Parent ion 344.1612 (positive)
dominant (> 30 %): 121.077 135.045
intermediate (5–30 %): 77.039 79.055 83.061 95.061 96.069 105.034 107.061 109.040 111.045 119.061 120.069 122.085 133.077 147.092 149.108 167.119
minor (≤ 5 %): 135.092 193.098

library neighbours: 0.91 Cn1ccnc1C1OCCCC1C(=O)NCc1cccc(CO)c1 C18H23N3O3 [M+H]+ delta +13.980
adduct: [M+H]+
formula: C18H21N3O4
fragments: 167.119 C9H15N2O+, 147.092 C9H11N2+, 135.045 C8H7O2+, 122.085 C7H10N2+, 121.077 C7H9N2+, 120.069 C7H8N2+, 107.061 C6H7N2+, 77.039 C6H5+
diagnostic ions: 135.045 = methylenedioxybenzyl or methoxybenzoyl; 77.039 = phenyl
smiles: Cn1ccnc1C1OCCCC1C(=O)NCc1ccc2c(c1)OCO2
instrument: Bruker timsTOF Pro 2
collision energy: 60 eV
ccs: 179.3
